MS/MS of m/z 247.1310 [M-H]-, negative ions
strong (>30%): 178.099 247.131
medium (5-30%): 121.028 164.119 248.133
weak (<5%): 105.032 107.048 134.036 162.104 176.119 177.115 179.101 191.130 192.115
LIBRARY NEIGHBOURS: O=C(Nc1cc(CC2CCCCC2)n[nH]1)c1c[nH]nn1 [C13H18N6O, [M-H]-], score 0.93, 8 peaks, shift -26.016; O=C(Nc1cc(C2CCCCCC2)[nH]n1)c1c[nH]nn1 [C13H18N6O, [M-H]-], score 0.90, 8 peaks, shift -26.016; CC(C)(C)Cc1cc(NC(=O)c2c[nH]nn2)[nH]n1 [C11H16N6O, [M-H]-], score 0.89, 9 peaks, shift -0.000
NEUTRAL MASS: 248.1386
FORMULA: C11H16N6O
FRAGMENTS: 178.099 C9H12N3O-, 164.119 C9H14N3-
SMILES: C(CC(C)C)c1cc(NC(=O)c2c[nH]nn2)[nH]n1
INSTRUMENT: Bruker timsTOF Pro 2
COLLISION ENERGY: 20/40/60 eV combined
CCS: 174.8
